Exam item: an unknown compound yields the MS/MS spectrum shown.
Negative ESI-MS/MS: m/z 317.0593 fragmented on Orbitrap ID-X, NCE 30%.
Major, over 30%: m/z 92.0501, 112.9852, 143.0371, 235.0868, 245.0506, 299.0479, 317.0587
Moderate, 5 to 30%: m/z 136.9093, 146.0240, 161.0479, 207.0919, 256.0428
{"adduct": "[M-H]-", "neutral_mass": "318.0674", "precursor_ion": "C15H13N2O4S-", "fragments": "299.0479 C15H11N2O3S-, 256.0428 C14H10NO2S-, 92.0501 C6H6N-", "neutral_losses": "H2O (water) to 299.0479", "formula": "C15H14N2O4S", "rdbe": "10", "class": "Phenylpropanoids and polyketides / Cinnamic acids and derivatives", "groups": "amide, aniline nitrogen, sulfonamide, benzene ring", "smiles": "O=C(C=Cc1cccc(S(=O)(=O)Nc2ccccc2)c1)NO", "name": "Belinostat"}
